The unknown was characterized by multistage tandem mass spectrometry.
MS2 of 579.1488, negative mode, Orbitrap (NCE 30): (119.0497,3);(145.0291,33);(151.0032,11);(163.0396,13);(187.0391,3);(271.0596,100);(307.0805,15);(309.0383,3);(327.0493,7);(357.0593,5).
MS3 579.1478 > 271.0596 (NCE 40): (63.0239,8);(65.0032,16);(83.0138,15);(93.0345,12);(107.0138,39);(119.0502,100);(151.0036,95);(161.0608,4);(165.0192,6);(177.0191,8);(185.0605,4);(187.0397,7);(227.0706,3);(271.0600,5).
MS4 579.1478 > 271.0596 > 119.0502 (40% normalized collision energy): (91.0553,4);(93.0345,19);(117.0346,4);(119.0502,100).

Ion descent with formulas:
C30H27O12- -(C15H16O7)-> C15H11O5- -(C7H4O4)-> C8H7O-
{"adduct": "[M-H]-", "formula": "C30H28O12", "smiles": "O=C(C=Cc1ccc(O)cc1)OC1C(O)C(CO)OC(Oc2cc(O)c3c(c2)OC(c2ccc(O)cc2)CC3=O)C1O", "name": "7-[3-O-(4-Hydroxycinnamoyl)-beta-D-glucopyranosyloxy]-4',5-dihydroxyflavanone"}
